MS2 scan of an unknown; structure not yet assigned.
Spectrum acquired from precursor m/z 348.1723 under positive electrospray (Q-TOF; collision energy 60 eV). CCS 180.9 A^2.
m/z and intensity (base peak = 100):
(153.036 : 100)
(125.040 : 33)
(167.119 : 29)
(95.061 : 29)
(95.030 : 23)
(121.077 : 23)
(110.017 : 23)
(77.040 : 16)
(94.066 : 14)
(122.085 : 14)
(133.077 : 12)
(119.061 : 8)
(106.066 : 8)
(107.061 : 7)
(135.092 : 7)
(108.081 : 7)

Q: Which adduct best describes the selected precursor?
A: [M+H]+
Q: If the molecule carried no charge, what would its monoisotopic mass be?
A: 347.1645
Q: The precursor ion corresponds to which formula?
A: C18H23FN3O3+
Q: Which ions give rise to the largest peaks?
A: 153.036 C8H6FO2+, 125.040 C7H6FO+, 95.030 C6H4F+
Q: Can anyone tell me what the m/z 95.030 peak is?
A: C6H4F+
Q: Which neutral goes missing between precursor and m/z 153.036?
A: C10H17N3O
Q: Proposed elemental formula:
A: C18H22FN3O3
Q: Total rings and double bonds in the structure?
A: 9
Q: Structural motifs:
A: amide, methoxy, benzene ring, pyrazole, aryl fluoride
Q: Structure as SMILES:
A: COc1cccc(C(=O)NCC2CCCOC2c2ccnn2C)c1F
